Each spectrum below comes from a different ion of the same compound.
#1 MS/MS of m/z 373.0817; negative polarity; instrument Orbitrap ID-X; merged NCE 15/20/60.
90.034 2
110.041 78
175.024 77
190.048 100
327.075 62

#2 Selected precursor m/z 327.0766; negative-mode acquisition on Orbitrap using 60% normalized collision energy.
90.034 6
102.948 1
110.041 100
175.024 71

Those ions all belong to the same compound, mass 328.0835 from 373.0817 as [M+HCOO]-; 328.0839 from 327.0766 as [M-H]-.
Q: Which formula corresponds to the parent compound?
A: C15H12F4N2O2
Q: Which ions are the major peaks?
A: from the [M-H]- precursor, 110.041 C6H5FN-, 90.034 C6H4N-
Q: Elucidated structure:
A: COc1ccc(C(F)(F)F)cc1NC(=O)Nc1ccccc1F
